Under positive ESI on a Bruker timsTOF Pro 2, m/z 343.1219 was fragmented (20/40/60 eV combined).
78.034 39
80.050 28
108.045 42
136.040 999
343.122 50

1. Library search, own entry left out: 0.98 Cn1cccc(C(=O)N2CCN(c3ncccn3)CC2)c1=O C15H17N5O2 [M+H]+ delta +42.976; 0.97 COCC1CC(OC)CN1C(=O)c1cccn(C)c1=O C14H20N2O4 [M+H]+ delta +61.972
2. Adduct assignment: [M+H]+
3. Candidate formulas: C19H19ClN2O2 (+3.3 ppm), C14H19ClF4N2O (+7.1 ppm), C14H21F3O4S (+9.8 ppm); 76 CHNOPSFCl formulas within 10 ppm
4. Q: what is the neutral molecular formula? C19H19ClN2O2
5. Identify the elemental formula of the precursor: C19H20ClN2O2+
6. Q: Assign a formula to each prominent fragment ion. 136.040 C7H6NO2+; 108.045 C6H6NO+; 78.034 C5H4N+
7. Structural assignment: Cn1cccc(C(=O)N2CC3(CCCC3)c3cccc(Cl)c32)c1=O
8. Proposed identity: 3-({7'-chloro-1',2'-dihydrospiro[cyclopentane-1,3'-indol]-1'-yl}carbonyl)-1-methyl-1,2-dihydropyridin-2-one
